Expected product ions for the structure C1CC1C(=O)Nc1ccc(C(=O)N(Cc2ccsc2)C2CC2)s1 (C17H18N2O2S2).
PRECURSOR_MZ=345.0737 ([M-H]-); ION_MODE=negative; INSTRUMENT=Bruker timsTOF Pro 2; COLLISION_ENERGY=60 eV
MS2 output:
92.0143 10
95.9914 51 C4H2NS-
96.9992 100 C4H3NS-
107.9913 3 C5H2NS-
108.0458 22
110.0070 33 C5H4NS-
123.0147 5 C6H5NS-
123.9866 34 C5H2NOS-
132.0331 7
136.0228 6 C7H6NS-
137.0307 9 C7H7NS-
145.0408 7
150.0019 10 C7H4NOS-
150.9978 10
164.0175 52 C8H6NOS-
192.0498 7
